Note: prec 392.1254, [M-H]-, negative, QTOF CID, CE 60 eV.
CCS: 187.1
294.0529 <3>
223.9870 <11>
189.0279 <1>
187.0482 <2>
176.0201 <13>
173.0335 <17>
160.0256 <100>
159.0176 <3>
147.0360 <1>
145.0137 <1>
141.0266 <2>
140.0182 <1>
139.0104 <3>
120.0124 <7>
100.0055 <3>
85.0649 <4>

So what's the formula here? C16H22F3N3O3S. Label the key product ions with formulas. 223.9870 C6H3F3N2O2S-; 173.0335 C7H4F3N2-; 120.0124 C3H6NO2S-. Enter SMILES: O=S(=O)(c1cnc(NCCC2(O)CCC2)c(C(F)(F)F)c1)N1CCCC1.
